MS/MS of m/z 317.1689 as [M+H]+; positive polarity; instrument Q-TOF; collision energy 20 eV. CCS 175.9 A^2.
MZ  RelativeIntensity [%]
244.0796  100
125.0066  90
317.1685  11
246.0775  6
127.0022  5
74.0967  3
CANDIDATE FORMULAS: C18H24N2OS (+2.2 ppm), C9H25ClN6O4 (-3.0 ppm), C14H24N2O6 (-5.7 ppm); 36 CHNOPSFCl formulas within 10 ppm
FORMULA: C18H24N2OS
PRECURSOR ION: C18H25N2OS+
SMILES: CCN(CC)C(CNC(=O)c1sccc1C)c1ccccc1
